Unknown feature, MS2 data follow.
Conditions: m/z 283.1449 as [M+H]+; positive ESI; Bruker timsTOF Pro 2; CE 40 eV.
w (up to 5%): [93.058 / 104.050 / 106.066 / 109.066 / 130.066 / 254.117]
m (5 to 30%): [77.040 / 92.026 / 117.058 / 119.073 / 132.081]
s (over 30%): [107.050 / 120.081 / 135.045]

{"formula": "C17H18N2O2", "smiles": "COc1cccc(C(=O)N2CCC(c3ccncc3)C2)c1", "name": "4-[1-(3-methoxybenzoyl)pyrrolidin-3-yl]pyridine"}
